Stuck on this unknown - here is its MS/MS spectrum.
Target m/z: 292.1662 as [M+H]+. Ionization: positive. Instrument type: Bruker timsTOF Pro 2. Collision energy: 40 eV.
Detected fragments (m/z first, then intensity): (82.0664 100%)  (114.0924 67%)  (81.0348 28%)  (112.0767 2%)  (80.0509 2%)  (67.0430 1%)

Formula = C15H21N3O3
Smiles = COC1CC(C(=O)N(CCC#N)Cc2ccco2)N(C)C1
